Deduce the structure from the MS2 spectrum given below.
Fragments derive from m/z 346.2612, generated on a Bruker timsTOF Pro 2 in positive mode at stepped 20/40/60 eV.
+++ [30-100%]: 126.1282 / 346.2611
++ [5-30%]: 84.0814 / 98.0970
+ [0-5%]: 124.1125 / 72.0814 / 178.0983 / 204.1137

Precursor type [M+H]+; M(neutral) = 346.2612 - 1.0073 = 345.2539 Da.
For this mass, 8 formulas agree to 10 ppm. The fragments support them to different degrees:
C16H32FN5O2 -0.2 ppm, 98%
C19H31N5O +3.1 ppm, 100%
C19H39NS2 +4.4 ppm, 98%
C18H35NO5 +7.0 ppm, 98%
Alternative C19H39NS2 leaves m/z 178.0983 unexplained; C19H31N5O annotates it as C9H12N3O+.
Consensus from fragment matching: C19H31N5O (+3.1 ppm error, RDBE 7).
Fragment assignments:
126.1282 C8H16N+, loss of C11H16N4O
98.0970 C6H12N+, loss of C13H20N4O
84.0814 C5H10N+, loss of C14H22N4O; tetrahydropyridinium (piperidine type)
Matched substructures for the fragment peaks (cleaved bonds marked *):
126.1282 *C1CCN(CCC)CC1
Name: N-methyl-6-[4-(1-propylpiperidin-4-yl)piperazin-1-yl]pyridine-2-carboxamide; Formula: C19H31N5O; SMILES: CCCN1CCC(N2CCN(c3cccc(C(=O)NC)n3)CC2)CC1
